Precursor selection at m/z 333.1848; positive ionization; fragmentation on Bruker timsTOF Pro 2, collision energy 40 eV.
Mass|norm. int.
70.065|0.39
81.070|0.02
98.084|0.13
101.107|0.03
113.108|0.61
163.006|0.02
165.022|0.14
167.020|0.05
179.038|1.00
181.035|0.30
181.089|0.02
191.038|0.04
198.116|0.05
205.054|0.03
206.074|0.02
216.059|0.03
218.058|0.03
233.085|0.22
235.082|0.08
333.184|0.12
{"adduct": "[M+H]+", "formula": "C18H25ClN4", "fragments": "233.085 C13H14ClN2+, 179.038 C9H8ClN2+, 165.022 C8H6ClN2+, 113.108 C6H13N2+, 70.065 C4H8N+", "groups": "tertiary amine; aniline nitrogen; nitrile; benzene ring; piperidine; piperazine; aryl chloride", "smiles": "CN1CCN(CC2CCCN(c3c(Cl)cccc3C#N)C2)CC1"}
